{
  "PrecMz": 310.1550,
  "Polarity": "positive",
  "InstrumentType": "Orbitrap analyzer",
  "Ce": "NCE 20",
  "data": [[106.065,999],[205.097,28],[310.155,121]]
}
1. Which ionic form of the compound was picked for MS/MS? [M+H]+
2. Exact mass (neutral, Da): 309.1477
3. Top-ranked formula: C18H19N3O2
4. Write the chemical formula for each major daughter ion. 106.065 C7H8N+
5. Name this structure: EiM08-38373
6. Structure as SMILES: Cn1ccc2c(OCC(=O)NCCc3ccncc3)cccc21
